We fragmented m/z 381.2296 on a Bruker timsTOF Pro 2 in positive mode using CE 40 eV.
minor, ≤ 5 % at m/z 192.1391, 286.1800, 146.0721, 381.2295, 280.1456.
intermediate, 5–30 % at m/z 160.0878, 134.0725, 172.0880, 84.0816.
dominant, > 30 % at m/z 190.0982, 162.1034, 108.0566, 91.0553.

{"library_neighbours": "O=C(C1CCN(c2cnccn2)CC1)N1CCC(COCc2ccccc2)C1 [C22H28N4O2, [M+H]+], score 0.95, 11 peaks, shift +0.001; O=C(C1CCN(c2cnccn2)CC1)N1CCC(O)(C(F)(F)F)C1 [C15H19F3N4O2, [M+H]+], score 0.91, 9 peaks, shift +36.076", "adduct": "[M+H]+", "formula": "C22H28N4O2", "diagnostic_ions": "91.0553 = benzyl/tropylium; 84.0816 = tetrahydropyridinium (piperidine type)", "smiles": "O=C(C1CCN(c2cnccn2)CC1)N1CCC(OCc2ccccc2)CC1", "name": "2-{4-[4-(benzyloxy)piperidine-1-carbonyl]piperidin-1-yl}pyrazine"}
